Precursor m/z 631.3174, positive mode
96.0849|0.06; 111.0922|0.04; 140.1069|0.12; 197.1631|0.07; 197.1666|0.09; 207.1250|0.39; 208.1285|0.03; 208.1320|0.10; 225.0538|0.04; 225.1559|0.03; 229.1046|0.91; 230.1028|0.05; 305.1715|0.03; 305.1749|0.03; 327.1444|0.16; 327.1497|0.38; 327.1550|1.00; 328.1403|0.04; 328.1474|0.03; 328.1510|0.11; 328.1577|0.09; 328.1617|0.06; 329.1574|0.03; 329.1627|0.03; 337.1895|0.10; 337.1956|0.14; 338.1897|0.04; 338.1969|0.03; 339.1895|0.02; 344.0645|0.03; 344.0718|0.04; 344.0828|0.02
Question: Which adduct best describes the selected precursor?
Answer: [2M+Na]+
Question: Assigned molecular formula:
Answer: C14H20N6O2
Question: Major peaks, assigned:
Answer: 327.1550 C14H20N6NaO2+, 230.1028 C11H12N5O+, 207.1250 C10H15N4O+, 111.0922 C6H11N2+
Question: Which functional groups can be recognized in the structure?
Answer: lactam, tertiary amine, piperazine, pyrazole
Question: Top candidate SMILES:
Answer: CCc1noc(C(C)N2CCN(c3cnn(C)c3)C(=O)C2)n1
Question: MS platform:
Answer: Bruker timsTOF Pro 2
Question: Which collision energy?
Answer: 40 eV
Question: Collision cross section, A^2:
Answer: 240.1
